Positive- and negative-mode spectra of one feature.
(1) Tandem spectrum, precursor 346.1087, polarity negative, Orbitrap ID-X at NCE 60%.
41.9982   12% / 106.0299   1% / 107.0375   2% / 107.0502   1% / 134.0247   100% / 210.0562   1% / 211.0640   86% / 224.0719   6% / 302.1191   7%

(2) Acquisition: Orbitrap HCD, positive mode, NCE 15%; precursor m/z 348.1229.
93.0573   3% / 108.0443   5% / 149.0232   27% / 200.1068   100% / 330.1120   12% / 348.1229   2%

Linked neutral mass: 347.1160 from 346.1087 as [M-H]-; 347.1156 from 348.1229 as [M+H]+
Q: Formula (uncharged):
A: C21H17NO4
Q: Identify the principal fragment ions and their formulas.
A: from the [M+H]+ precursor, 330.1120 C21H16NO3+, 200.1068 C13H14NO+, 149.0232 C8H5O3+, 108.0443 C6H6NO+
Q: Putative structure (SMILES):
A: Cc1ccc(Oc2ccc(NC(=O)c3ccccc3C(=O)O)cc2)cc1
